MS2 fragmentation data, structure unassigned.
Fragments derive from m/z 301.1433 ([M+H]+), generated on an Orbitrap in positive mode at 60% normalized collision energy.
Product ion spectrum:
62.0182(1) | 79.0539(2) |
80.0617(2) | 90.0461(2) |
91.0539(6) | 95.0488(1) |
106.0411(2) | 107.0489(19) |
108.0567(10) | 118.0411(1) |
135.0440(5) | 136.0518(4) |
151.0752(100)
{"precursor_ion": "C18H21O4+", "fragments": "151.0752 C9H11O2+; 135.0440 C8H7O2+; 108.0567 C7H8O+; 107.0489 C7H7O+; 91.0539 C7H7+", "formula": "C18H20O4", "smiles": "C(=O)(CCc1ccc(OC)c(OC)c1)c1ccc(OC)cc1", "name": "3-(3,4-dimethoxyphenyl)-1-(4-methoxyphenyl)-1-propanone"}
